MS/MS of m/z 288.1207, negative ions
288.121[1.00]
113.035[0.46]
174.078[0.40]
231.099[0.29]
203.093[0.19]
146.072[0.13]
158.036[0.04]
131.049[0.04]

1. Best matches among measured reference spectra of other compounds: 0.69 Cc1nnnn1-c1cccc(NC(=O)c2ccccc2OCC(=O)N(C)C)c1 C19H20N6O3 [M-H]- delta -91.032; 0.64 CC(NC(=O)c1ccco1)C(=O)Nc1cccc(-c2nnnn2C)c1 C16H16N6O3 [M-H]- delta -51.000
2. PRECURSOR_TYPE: [M-H]-
3. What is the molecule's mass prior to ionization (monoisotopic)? 289.1287
4. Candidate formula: C12H15N7O2
5. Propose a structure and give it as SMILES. Cn1nnnc1-c1cccc(NC(=O)CNC(=O)CN)c1
6. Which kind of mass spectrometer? Orbitrap ID-X
7. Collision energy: NCE 20
